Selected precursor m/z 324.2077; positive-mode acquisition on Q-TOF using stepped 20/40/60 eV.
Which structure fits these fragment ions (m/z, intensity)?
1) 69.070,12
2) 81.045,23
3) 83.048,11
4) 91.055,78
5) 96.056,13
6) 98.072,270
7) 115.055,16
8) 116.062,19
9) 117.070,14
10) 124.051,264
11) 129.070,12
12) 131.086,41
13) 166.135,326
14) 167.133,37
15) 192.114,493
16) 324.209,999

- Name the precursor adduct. [M+H]+
- So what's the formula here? C20H25N3O
- Detected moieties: amide; benzene ring; pyrazole
- In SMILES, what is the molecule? Cn1nc(C2CCCC2)cc1NC(=O)CC1CC1c1ccccc1
